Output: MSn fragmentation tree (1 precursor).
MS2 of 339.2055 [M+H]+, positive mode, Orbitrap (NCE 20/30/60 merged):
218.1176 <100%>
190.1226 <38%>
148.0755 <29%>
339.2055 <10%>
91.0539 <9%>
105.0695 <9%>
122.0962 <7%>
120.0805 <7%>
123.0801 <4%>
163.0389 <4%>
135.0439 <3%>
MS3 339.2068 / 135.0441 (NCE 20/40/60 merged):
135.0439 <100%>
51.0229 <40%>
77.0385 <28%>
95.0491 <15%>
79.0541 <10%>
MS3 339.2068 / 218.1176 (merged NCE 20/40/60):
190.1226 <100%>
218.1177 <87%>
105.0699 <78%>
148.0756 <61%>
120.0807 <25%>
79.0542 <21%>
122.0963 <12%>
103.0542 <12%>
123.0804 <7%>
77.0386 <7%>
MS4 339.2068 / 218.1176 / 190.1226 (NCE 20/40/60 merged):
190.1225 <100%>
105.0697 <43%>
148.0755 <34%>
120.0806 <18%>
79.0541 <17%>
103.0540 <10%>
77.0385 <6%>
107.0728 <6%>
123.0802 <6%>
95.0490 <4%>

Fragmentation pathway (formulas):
C21H27N2O2+, minus C8H11N gives C13H16NO2+, minus CO gives C12H16NO+
Q: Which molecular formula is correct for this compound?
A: C21H26N2O2
Q: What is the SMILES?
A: Cc1cccc(NC(=O)CCCC(=O)Nc2cccc(C)c2C)c1C
